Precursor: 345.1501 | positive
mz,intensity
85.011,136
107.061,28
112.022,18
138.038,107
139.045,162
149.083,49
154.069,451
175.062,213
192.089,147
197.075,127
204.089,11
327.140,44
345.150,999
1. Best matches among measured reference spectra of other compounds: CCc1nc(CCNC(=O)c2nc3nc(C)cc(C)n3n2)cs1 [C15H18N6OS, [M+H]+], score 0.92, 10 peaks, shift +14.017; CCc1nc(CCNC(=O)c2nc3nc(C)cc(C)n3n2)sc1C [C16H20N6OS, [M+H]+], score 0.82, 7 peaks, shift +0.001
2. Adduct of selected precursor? [M+H]+
3. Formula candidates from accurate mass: C14H27Cl2FN2O2 (-1.6 ppm), C13H18F6N4 (-2.2 ppm), C16H20N6OS (+2.6 ppm), C12H22F2N2O7 (+9.6 ppm); 68 CHNOPSFCl formulas within 10 ppm
4. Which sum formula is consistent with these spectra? C16H20N6OS
5. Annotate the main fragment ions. 327.140 C16H19N6S+, 197.075 C9H13N2OS+, 192.089 C8H10N5O+, 175.062 C8H7N4O+, 154.069 C8H12NS+, 149.083 C7H9N4+, 139.045 C7H9NS+, 138.038 C7H8NS+
6. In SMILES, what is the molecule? Cc1cc(C)n2nc(C(=O)NCCc3csc(C(C)C)n3)nc2n1
7. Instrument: Bruker timsTOF Pro 2
8. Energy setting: stepped 20/40/60 eV
9. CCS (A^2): 184.7
